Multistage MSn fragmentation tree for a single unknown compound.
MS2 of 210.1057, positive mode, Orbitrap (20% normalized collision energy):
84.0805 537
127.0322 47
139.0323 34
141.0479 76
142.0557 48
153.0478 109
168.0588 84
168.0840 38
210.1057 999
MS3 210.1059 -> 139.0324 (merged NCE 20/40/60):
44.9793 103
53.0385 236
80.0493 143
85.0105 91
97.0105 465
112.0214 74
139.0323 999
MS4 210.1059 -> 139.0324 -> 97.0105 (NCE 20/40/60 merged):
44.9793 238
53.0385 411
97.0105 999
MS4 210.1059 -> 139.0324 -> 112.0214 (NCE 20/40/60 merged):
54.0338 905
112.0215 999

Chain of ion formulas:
C10H16N3S+ -(C4H9N)-> C6H7N2S+ -(CH2N2)-> C5H5S+
C10H16N3S+ -(C4H9N)-> C6H7N2S+ -(CHN)-> C5H6NS+
Ion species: [M+H]+
Give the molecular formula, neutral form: C10H15N3S
What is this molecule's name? Talipexole
Proposed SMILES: C=CCN1CCc2nc(N)sc2CC1
